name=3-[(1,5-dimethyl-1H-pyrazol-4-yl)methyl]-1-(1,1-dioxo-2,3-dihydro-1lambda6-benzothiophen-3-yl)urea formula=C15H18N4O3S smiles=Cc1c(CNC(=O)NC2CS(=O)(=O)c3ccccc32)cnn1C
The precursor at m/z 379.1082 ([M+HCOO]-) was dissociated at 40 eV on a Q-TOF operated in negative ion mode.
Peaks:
118.0656,1.000(C8H8N-) 182.0280,0.899(C8H8NO2S-) 130.0533,0.412(C8H6N2-) 165.0006,0.348(C8H5O2S-) 144.0439,0.328 101.0402,0.217(C8H5-) 121.0288,0.186 77.0407,0.148(C6H5-) 167.0956,0.139 155.0164,0.133(C7H7O2S-) 153.0020,0.130(C7H5O2S-) 137.0053,0.089(C7H5OS-)
